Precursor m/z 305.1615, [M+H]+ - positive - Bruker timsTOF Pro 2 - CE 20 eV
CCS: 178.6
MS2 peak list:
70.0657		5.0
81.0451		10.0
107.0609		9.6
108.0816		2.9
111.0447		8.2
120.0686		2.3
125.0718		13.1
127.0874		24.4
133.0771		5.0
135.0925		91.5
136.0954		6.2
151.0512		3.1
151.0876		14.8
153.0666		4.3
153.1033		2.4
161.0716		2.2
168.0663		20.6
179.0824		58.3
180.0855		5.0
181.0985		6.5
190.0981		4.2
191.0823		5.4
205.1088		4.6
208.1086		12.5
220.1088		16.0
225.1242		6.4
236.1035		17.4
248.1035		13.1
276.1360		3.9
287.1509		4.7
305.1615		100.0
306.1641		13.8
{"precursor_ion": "C15H21N4O3+", "fragments": "236.1035 C11H14N3O3+; 179.0824 C9H11N2O2+; 168.0663 C8H10NO3+; 135.0925 C8H11N2+; 127.0874 C6H11N2O+", "formula": "C15H20N4O3", "groups": "amide; lactam; pyrazole", "smiles": "O=C(C1CCCOC1c1cn[nH]c1)N1CC(=O)N(C2CC2)C1"}
